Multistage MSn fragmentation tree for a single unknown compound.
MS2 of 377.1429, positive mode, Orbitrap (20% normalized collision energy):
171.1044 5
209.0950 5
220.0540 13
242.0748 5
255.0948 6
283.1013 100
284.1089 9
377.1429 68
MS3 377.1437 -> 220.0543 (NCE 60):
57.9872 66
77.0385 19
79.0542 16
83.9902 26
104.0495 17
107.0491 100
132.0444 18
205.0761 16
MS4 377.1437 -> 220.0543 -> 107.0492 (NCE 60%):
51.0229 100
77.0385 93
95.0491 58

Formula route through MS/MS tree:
C21H21N4OS+ -(C11H11N)-> C10H10N3OS+ -(C3H3N3S)-> C7H7O+
PRECURSOR_TYPE: [M+H-H2O]+. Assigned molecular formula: C21H22N4O2S. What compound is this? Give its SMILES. Nn1c(COc2ccccc2)nnc1SCC(=O)c1ccc2c(c1)CCCC2.
